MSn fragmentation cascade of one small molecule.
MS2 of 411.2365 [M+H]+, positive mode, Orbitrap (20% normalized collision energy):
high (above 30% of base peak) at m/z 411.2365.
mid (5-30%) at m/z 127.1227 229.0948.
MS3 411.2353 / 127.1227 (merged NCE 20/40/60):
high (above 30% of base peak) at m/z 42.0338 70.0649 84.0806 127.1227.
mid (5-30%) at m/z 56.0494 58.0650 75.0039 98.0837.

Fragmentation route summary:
C21H30F3N4O+, minus C14H15F3N2O gives C7H15N2+
Question: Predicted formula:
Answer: C21H29F3N4O
Question: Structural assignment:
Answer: C1CN(CC#CCOC2CCN(c3cc(C(F)(F)F)ccn3)CC2)CCN1CC
